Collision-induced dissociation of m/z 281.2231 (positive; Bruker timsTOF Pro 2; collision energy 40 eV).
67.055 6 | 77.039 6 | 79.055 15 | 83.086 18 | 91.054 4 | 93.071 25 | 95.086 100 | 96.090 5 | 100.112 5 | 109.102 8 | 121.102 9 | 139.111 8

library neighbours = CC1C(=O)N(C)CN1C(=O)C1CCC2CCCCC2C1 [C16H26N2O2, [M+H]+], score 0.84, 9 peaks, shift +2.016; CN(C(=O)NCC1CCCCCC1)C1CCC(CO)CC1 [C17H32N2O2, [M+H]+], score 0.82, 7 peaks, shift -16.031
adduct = [M+H]+
formula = C16H28N2O2
precursor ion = C16H29N2O2+
fragments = 95.086 C7H11+, 93.071 C7H9+, 83.086 C6H11+
groups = urea; prenyl
smiles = CC(C)=CCCNC(=O)NC1CCCC12CCOCC2
